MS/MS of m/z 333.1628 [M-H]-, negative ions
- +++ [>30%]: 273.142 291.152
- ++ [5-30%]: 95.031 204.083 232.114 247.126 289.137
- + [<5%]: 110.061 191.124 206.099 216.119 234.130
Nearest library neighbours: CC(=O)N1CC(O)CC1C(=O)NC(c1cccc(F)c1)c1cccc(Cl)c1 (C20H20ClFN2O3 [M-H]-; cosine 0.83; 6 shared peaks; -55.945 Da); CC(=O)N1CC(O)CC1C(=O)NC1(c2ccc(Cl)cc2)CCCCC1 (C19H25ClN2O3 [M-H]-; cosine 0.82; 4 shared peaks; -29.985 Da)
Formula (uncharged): C18H23FN2O3
Give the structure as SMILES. CC(=O)N1CC(O)CC1C(=O)NC1(c2ccc(F)cc2)CCCC1
Proposed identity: (2R,4R)-1-acetyl-N-[1-(4-fluorophenyl)cyclopentyl]-4-hydroxypyrrolidine-2-carboxamide
MS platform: Bruker timsTOF Pro 2
Which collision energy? 40 eV
CCS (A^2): 175.4
